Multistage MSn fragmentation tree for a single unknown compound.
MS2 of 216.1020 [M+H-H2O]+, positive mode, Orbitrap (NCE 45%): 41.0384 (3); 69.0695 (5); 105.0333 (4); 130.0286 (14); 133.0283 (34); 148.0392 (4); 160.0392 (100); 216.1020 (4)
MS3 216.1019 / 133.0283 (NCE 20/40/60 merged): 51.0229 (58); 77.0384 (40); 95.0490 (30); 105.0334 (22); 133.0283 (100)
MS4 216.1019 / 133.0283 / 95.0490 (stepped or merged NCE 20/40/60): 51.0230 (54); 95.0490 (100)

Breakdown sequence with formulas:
C13H14NO2+, minus C5H9N gives C8H5O2+
1. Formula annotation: C13H15NO3
2. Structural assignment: O=C(O)c1ccccc1C(=O)N1CCCCC1
